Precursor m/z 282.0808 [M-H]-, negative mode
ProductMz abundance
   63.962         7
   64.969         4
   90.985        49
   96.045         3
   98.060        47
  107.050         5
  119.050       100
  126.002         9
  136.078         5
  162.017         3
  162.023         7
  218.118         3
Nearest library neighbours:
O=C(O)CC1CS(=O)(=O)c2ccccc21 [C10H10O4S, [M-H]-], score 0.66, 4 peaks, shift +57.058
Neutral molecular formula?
C13H17NO4S
Product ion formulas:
119.050 C8H7O-, 98.060 C5H8NO-, 90.985 C2H3O2S-
Structural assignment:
N(CCc1ccccc1O)C(=O)C1CCS(=O)(=O)C1
Instrument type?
Bruker timsTOF Pro 2
CE:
40 eV
CCS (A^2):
244.2
